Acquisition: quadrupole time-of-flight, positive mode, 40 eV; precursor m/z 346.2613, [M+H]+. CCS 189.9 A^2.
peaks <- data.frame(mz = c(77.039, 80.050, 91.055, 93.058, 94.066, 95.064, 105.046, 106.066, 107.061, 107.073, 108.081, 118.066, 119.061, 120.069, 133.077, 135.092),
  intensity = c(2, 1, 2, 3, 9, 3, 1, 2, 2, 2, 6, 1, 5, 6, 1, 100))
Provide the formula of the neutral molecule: C19H31N5O
Compound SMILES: Cn1ncc(CN2CCN(C(=O)NC3CCCCC3)CC2)c1C1CC1
